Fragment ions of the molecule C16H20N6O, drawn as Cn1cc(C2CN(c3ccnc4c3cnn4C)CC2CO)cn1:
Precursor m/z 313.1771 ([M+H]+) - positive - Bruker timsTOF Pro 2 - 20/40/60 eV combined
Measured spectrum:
313.178 : 100, 161.083 : 47, 160.087 : 2, 133.065 : 10, 121.077 : 3, 95.061 : 2
CCS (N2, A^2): 178.0
